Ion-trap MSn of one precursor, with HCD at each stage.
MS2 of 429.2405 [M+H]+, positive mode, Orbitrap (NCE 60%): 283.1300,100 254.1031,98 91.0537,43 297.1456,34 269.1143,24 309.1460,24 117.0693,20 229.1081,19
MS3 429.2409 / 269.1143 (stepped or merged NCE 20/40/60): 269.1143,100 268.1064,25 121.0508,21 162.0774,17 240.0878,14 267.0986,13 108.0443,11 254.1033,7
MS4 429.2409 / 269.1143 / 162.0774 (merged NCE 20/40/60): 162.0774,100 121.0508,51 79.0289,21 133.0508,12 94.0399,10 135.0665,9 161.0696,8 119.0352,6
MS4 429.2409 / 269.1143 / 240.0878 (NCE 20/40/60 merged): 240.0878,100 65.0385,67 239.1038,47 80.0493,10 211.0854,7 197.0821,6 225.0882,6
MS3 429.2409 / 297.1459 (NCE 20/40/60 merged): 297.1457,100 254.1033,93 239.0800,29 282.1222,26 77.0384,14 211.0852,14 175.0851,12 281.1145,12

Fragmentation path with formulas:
C25H29N6O+, minus C12H16 gives C13H13N6O+, minus C6H5NO gives C7H8N5+
C25H29N6O+, minus C12H16 gives C13H13N6O+, minus CH3N gives C12H10N5O+
C25H29N6O+, minus C10H12 gives C15H17N6O+
Question: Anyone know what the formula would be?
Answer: C25H28N6O
Question: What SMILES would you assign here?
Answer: COc1ccc(Nc2nc(N3CCC(Cc4ccccc4)CC3)nc3c2cnn3C)cc1
